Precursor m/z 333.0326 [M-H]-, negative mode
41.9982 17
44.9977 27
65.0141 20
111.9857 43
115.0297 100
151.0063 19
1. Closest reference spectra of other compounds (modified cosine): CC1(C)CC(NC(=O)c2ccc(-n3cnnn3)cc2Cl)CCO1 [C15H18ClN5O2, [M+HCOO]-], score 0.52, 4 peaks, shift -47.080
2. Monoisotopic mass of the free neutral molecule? 334.0404
3. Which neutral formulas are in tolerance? C11H4F6N6 (-0.9 ppm), C13H11ClN6OS (-1.4 ppm), C16H12F2N2S2 (-3.4 ppm); 56 CHNOPSFCl formulas within 5 ppm
4. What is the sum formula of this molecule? C13H11ClN6OS
5. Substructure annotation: amide, benzene ring, thiazole, aryl chloride
6. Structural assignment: Cc1ncc(CNC(=O)c2ccc(-n3cnnn3)cc2Cl)s1
7. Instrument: Orbitrap ID-X
8. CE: NCE 60%
